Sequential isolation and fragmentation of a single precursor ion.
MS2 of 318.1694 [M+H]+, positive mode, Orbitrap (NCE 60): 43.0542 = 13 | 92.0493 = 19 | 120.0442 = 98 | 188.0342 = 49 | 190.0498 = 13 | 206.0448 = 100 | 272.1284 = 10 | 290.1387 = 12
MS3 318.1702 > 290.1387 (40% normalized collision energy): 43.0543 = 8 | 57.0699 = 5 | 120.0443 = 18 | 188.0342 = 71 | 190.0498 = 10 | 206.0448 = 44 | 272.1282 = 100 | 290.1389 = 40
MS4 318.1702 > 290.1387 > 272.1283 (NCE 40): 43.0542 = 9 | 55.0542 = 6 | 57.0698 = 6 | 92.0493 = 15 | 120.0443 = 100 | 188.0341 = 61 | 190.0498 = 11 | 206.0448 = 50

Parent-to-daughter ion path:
C18H24NO4+ -(C2H4)-> C16H20NO4+ -(H2O)-> C16H18NO3+
- Formula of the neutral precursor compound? C18H23NO4
- What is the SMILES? CCCCCCn1c(=O)c(C(=O)OCC)c(O)c2ccccc21
